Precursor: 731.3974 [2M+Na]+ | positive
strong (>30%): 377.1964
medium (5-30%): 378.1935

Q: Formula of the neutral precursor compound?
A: C20H26N4O2
Q: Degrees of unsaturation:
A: 10
Q: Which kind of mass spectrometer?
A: Bruker timsTOF Pro 2
Q: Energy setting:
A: 20 eV
Q: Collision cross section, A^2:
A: 278.1
